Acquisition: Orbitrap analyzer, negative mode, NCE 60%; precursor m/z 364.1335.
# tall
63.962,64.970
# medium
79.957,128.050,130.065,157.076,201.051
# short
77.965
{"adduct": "[M-H]-", "neutral_mass": "365.1409", "candidate_formulas": "C17H23N3O4S (-0.4 ppm), C15H25FNO6P (+1.2 ppm), C14H27ClF3NO2S (+1.3 ppm), C19H24ClNO4 (+3.8 ppm); 47 CHNOPSFCl formulas within 5 ppm", "formula": "C17H23N3O4S", "groups": "carboxylic acid, sulfonamide, benzene ring, indole, piperidine", "smiles": "CC1CCN(S(=O)(=O)NC(Cc2c[nH]c3ccccc23)C(=O)O)CC1"}
